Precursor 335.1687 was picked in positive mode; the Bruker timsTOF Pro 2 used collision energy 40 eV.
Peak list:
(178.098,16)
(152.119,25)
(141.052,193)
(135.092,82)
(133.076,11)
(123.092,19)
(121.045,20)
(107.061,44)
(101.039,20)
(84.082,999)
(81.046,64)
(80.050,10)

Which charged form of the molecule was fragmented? [M+H]+
Interpreted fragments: 141.052 C8H7F2+; 135.092 C8H11N2+; 84.082 C5H10N+
What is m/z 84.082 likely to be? C5H10N+
The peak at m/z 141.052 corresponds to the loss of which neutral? C9H14N4O
What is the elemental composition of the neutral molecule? C17H20F2N4O
Best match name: N-[1-(2,3-difluorophenyl)ethyl]-2-(1H-pyrazol-4-yl)piperidine-1-carboxamide
Propose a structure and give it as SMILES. CC(NC(=O)N1CCCCC1c1cn[nH]c1)c1cccc(F)c1F
